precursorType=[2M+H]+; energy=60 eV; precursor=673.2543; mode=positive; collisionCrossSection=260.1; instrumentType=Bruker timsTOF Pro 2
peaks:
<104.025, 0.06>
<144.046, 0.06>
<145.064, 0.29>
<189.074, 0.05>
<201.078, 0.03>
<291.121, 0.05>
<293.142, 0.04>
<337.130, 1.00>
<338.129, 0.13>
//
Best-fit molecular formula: C18H16N4O3
Annotated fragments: 337.130 C18H17N4O3+; 293.142 C17H17N4O+; 144.046 C9H6NO+
Putative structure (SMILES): O=C(NCC(C(=O)O)c1ccccc1)c1ccc(-n2ccnn2)cc1
